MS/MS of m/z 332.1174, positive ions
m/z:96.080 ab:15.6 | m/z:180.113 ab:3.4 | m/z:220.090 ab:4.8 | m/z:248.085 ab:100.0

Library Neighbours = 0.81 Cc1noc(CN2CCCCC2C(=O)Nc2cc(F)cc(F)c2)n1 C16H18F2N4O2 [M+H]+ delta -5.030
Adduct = [M+H]+
Formula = C15H17N5O2S
Fragments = 248.085 C12H14N3OS+, 220.090 C11H14N3S+, 96.080 C6H10N+
Smiles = Cc1noc(C2CCCCN2Cc2nc(-c3cccs3)no2)n1
Name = 2-(3-METHYL-1,2,4-OXADIAZOL-5-YL)-1-{[3-(THIOPHEN-2-YL)-1,2,4-OXADIAZOL-5-YL]METHYL}PIPERIDINE
Instrument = Orbitrap ID-X
Collision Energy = 20% (normalized)
